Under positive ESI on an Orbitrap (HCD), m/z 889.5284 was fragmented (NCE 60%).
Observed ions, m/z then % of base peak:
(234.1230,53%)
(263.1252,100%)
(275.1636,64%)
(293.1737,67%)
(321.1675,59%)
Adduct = [M+Na]+
Neutral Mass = 866.5392
Formula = C47H78O14
Fragments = 321.1675 C16H26NaO5+, 293.1737 C17H25O4+, 275.1636 C17H23O3+, 263.1252 C13H20NaO4+, 234.1230 C12H19NaO3+
Np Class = Polyketides / Polyethers
Groups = carboxylic acid; ketone; alcohol; methoxy
Smiles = C1CC(OC2CC(C3(C)CCC4(CC(O)C(C)C(C(C)C=C(C)C(=O)C(C)CC(C)C(=O)O)O4)O3)OC3(OC(C4OC(O)(CO)C(C)CC4C)CC3C)C2C)OC(C)C1OC
Name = Dianemycin
Reported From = Streptomyces bingchenggensis, Streptomyces nanchangensis, Streptomyces milbemycinicus
